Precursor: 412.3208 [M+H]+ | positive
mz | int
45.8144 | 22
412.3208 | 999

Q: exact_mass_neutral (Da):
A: 411.3137
Q: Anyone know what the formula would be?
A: C27H41NO2
Q: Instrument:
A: Orbitrap ID-X
Q: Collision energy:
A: NCE 20
